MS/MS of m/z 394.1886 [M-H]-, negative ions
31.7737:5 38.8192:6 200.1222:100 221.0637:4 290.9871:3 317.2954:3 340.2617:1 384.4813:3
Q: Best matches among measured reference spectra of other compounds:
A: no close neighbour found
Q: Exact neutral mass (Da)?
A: 395.1957
Q: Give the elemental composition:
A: C21H25N5O3
Q: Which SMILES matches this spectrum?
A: c1c(C)cc(-n2nc(NC(=O)C3CCC4(CC3)NC(=O)NC4=O)cc2C)cc1C
Q: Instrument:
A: Bruker timsTOF Pro 2
Q: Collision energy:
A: 60 eV
Q: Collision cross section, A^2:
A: 233.2
